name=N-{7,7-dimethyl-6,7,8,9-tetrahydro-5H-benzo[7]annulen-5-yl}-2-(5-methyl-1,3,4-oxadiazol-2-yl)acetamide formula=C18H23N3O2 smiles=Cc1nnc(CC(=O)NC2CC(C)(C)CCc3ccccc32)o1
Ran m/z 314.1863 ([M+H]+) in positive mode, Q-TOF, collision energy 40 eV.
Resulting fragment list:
Dominant [30-100%]	117.0697 131.0863
Intermediate [5-30%]	91.0543 115.0565 116.0632 125.0351 142.0595 143.0850 173.1346
Minor [0-5%]	129.0716
